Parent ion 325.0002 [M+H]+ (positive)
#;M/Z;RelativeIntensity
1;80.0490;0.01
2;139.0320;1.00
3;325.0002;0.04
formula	C13H13BrN2OS
precursor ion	C13H14BrN2OS+
smiles	c1ccnc(SCCOc2ccc(Br)cc2C)n1
instrument	Orbitrap ID-X
collision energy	20% (normalized)
